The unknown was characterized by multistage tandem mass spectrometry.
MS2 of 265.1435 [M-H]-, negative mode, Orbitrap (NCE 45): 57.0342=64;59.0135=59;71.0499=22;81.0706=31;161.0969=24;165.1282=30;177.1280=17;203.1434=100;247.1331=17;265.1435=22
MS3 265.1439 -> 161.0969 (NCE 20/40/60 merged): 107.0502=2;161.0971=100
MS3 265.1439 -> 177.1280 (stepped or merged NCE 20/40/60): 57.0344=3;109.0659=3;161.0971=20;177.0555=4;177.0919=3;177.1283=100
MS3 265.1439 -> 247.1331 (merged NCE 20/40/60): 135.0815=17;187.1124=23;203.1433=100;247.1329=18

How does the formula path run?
C15H21O4- -(C4H8O3)-> C11H13O-
C15H21O4- -(C3H4O3)-> C12H17O-
C15H21O4- -(H2O)-> C15H19O3-
formula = C15H22O4
class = Organooxygen compounds / Alcohols and polyols
smiles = C=C(C(=O)O)C1CCC2(C)CCC(O)C2(C(C)=O)C1
name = Cyperanic acid
